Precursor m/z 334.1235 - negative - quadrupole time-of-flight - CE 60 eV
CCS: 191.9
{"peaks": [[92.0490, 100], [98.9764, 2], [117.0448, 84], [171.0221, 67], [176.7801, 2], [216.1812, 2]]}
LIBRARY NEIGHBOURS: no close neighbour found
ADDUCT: [M-H]-
FORMULA: C16H21N3O3S
FRAGMENTS: 171.0221 C6H7N2O2S-, 92.0490 C6H6N-
GROUPS: amide, aniline nitrogen, sulfonamide, benzene ring, piperazine, alkyne
SMILES: C#CCCCC(=O)N1CCN(c2ccccc2S(N)(=O)=O)CC1
NAME: 2-[4-(hex-5-ynoyl)piperazin-1-yl]benzene-1-sulfonamide
